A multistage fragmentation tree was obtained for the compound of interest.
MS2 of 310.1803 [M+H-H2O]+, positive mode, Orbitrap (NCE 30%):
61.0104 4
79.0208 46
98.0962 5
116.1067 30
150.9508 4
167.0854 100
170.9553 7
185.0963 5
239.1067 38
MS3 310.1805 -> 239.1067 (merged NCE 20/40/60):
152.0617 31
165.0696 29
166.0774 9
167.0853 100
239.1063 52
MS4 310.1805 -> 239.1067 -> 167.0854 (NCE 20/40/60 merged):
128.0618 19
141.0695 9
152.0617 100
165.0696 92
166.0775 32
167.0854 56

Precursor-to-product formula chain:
C20H24NO2+ -(C4H9N)-> C16H15O2+ -(C3H4O2)-> C13H11+
1. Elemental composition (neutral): C20H25NO3
2. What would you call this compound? Benactyzine
3. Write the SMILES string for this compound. CCN(CC)CCOC(=O)C(O)(c1ccccc1)c1ccccc1
